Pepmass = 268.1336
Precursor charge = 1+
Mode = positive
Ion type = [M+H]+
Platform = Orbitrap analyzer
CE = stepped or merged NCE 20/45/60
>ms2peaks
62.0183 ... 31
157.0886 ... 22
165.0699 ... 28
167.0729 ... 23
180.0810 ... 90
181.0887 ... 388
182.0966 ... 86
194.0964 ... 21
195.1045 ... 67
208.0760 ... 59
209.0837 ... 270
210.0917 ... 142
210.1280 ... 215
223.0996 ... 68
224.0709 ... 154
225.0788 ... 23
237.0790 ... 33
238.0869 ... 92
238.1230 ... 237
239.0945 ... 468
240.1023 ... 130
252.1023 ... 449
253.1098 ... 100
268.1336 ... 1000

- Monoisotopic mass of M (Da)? 267.1259
- What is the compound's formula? C17H17NO2
- Which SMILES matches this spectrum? CCc1cccc2c1N(C)Cc1cc3c(cc1-2)OCO3
- What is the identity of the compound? HLY78
